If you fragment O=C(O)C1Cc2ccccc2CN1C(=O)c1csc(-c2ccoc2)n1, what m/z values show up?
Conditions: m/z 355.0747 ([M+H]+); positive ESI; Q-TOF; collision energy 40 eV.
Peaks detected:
# mass/charge,RA,Ion
106.0289,7,
122.0069,2,C6H4NS+
130.0652,7,C9H8N+
132.0811,15,C9H10N+
150.0013,14,C7H4NOS+
177.9963,100,C8H4NO2S+
179.9933,6,
